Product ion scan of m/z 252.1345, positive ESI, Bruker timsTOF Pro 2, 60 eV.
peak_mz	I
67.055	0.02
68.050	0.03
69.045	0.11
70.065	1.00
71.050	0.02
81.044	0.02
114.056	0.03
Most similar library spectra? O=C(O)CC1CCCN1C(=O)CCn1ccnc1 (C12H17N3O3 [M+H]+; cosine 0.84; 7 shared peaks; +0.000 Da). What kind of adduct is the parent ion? [M+H]+. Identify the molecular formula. C12H17N3O3. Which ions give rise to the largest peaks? 70.065 C4H8N+, 69.045 C3H5N2+, 68.050 C4H6N+. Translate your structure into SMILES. O=C(O)CC1CCCN1C(=O)CCn1cccn1.
